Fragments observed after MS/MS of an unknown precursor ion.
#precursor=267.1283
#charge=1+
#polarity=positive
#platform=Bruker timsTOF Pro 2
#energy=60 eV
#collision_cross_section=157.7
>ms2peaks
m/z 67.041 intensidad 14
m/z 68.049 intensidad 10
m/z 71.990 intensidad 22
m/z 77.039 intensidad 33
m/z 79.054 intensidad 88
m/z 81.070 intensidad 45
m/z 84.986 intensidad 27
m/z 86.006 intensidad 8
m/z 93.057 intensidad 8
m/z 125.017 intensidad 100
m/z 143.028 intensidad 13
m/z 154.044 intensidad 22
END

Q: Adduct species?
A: [M+H]+
Q: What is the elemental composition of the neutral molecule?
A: C12H18N4OS
Q: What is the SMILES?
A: CC1CCC(C(N)=O)CN1c1nnc(C2CC2)s1
